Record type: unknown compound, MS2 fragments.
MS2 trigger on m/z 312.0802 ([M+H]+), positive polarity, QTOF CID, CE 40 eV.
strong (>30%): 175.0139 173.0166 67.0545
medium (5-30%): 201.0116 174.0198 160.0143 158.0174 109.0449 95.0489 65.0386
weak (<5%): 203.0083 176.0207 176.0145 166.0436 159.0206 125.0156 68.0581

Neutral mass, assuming [M+H]+: 312.0802 - 1.0073 = 311.0729 Da.
Elemental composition C15H15ClFNO3 (+1.5 ppm, RDBE 8), picked from 59 formulas within 10 ppm.
Here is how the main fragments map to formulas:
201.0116 C9H7ClFO2+, loss of C6H9NO
173.0166 C8H7ClFO+, loss of C7H9NO2
158.0174 C7H6ClFN+, loss of C8H10O3
67.0545 C5H7+, loss of C10H9ClFNO3
65.0386 C5H5+, loss of C10H11ClFNO3
Cleavage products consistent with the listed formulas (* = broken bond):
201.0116 *C(C(=O)OC)c1ccc(Cl)c(F)c1
173.0166 *C(=O)C(*)c1ccc(Cl)c(F)c1
158.0174 *NC(*)c1ccc(Cl)c(F)c1
67.0545 *C1CC=CC1
Spectrum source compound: COC(=O)C(NC(=O)C1CC=CC1)c1ccc(Cl)c(F)c1, C15H15ClFNO3.
